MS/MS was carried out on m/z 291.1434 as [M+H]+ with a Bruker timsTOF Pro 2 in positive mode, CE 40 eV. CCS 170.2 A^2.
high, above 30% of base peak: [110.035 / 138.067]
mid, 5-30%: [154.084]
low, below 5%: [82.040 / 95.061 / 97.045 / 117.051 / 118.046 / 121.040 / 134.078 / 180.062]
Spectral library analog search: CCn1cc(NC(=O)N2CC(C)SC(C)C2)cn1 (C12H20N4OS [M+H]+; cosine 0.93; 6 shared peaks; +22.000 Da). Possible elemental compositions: C12H17F3N4O (+2.3 ppm), C14H23FO3S (+3.2 ppm), C12H20F2N4S (-5.3 ppm), C17H22O2S (+7.1 ppm); 20 CHNOPSFCl formulas within 10 ppm. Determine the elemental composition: C12H17F3N4O. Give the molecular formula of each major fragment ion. 154.084 C6H11F3N+, 138.067 C6H8N3O+, 110.035 C4H4N3O+. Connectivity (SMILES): CCn1cc(NC(=O)N2CCC(C(F)(F)F)CC2)cn1. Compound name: N-(1-ethyl-1H-pyrazol-4-yl)-4-(trifluoromethyl)piperidine-1-carboxamide.
